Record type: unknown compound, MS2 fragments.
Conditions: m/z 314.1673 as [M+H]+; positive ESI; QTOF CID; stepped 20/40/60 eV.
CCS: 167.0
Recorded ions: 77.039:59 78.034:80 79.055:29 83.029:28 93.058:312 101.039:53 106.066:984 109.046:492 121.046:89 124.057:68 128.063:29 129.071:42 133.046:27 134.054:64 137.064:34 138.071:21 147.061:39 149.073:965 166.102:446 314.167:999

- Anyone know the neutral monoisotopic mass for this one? 313.1590
- Peak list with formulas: 166.102 C10H13FN+; 149.073 C8H9N2O+; 147.061 C10H8F+; 134.054 C9H7F+; 121.046 C8H6F+; 109.046 C7H6F+; 78.034 C5H4N+; 77.039 C6H5+
- Which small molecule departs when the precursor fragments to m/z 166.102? C8H8N2O
- Diagnostic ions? 109.046 = fluorobenzyl; 77.039 = phenyl
- Which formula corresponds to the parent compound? C18H20FN3O
- What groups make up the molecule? urea; benzene ring; pyridine; aryl fluoride
- Library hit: 3-{[1-(3-fluorophenyl)cyclopropyl]methyl}-1-[2-(pyridin-3-yl)ethyl]urea
- Structure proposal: O=C(NCCc1cccnc1)NCC1(c2cccc(F)c2)CC1
